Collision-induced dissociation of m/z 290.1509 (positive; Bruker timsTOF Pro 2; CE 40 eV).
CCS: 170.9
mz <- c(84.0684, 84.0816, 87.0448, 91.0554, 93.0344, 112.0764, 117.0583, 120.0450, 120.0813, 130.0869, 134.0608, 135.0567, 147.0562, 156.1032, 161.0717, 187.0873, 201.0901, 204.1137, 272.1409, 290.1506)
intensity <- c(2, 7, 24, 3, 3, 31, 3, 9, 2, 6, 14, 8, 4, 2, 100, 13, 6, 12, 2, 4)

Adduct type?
[M+H]+
Annotated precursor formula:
C15H20N3O3+
What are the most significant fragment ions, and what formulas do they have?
187.0873 C11H11N2O+; 161.0717 C9H9N2O+; 134.0608 C8H8NO+; 112.0764 C6H10NO+; 87.0448 C4H7O2+
State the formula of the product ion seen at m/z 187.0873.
C11H11N2O+
Elemental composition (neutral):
C15H19N3O3
IHD?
8
Which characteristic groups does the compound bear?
carboxylic acid, tertiary amine, aniline nitrogen, benzene ring, piperazine
Output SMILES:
O=C(O)CCCN1CCN(c2nc3ccccc3o2)CC1
